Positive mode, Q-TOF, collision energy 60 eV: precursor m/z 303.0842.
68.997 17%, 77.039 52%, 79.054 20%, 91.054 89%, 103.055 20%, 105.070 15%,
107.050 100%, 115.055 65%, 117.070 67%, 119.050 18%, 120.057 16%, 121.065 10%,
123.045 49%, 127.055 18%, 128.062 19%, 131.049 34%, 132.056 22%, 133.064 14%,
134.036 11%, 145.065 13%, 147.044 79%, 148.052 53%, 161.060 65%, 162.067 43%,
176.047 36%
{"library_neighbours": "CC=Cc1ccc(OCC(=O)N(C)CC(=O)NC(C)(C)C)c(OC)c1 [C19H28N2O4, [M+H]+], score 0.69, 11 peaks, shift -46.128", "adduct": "[M+H]+", "formula": "C14H13F3O4", "fragments": "176.047 C10H8O3+, 162.067 C10H10O2+, 161.060 C10H9O2+, 148.052 C9H8O2+, 147.044 C9H7O2+, 131.049 C9H7O+, 117.070 C9H9+, 77.039 C6H5+", "smiles": "OC(COc1ccc2c(CC)cc(=O)oc2c1)C(F)(F)F"}
